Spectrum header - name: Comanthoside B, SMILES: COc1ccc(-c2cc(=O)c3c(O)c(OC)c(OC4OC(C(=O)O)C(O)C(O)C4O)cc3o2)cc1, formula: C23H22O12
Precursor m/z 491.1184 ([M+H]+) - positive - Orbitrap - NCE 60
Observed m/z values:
300.0633,100(C16H12O6+) 315.0868,11(C17H15O6+) 168.0056,10 186.0161,2
